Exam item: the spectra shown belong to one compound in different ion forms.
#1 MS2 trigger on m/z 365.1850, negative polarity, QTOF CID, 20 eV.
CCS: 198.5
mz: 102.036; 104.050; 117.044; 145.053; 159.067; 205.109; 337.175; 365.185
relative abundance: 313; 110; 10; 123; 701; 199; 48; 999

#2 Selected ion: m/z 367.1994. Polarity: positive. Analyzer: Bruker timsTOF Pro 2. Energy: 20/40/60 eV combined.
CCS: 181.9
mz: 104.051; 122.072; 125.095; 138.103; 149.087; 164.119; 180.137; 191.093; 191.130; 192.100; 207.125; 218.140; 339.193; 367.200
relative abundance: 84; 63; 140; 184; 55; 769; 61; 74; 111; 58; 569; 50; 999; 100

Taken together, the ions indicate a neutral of 366.1923 from 365.1850 as [M-H]-, 366.1921 from 367.1994 as [M+H]+.
formula: C18H22N8O
fragments: from the [M-H]- precursor, 205.109 C10H13N4O-, 159.067 C8H7N4-, 145.053 C7H5N4-
smiles: CC(C)c1nc2n(n1)CC(NC(=O)Cn1nnc(-c3ccccc3)n1)CC2
